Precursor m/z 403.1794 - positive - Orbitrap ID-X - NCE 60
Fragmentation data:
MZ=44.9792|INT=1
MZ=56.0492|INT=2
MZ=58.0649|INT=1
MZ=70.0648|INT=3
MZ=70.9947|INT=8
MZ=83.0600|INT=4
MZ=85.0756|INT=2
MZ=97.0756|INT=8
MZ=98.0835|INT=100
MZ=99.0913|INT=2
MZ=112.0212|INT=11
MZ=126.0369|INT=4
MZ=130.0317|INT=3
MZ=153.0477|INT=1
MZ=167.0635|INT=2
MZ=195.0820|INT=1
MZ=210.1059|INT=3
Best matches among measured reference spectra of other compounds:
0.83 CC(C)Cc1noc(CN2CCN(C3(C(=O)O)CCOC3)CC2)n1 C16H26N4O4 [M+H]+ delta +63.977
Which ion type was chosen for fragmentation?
[M+H]+
Determine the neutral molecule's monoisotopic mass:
402.1726
What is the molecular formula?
C20H26N4O3S
Exercise: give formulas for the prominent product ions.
126.0369 C6H8NS+, 112.0212 C5H6NS+, 98.0835 C5H10N2+, 97.0756 C5H9N2+, 83.0600 C4H7N2+, 70.0648 C4H8N+
functional_groups:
ester; amide; tertiary amine; benzene ring; piperazine; thiazole
Structural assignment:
c1(NC(=O)CN2CCN(Cc3csc(C)n3)CC2)ccccc1C(=O)OCC
